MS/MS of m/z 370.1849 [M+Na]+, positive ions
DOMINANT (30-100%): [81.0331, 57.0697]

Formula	C17H25N5O3
Fragments	81.0331 C5H5O+, 57.0697 C4H9+
Diagnostic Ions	57.0697 = butyl cation
Name	3-(3,5-DIMETHYL-1H-PYRAZOL-1-YL)-1-{3-[(3-METHYL-1,2,4-OXADIAZOL-5-YL)METHOXY]PIPERIDIN-1-YL}PROPAN-1-ONE
Smiles	Cc1cc(C)n(CCC(=O)N2CCCC(OCc3nc(C)no3)C2)n1
Instrument	Orbitrap ID-X
Collision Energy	60% (normalized)
